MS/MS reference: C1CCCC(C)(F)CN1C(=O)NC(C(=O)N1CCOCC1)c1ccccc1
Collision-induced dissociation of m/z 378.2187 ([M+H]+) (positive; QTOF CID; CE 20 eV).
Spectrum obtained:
132.1186  3 C7H15FN+ | 158.0981  6 C8H13FNO+ | 243.1497  9 C15H19N2O+ | 247.1081  6 C13H15N2O3+ | 263.1560  87 C15H20FN2O+ | 271.1444  4 C16H19N2O2+ | 291.1510  100 C16H20FN2O2+ | 378.2182  3 C20H29FN3O3+
CCS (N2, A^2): 189.4
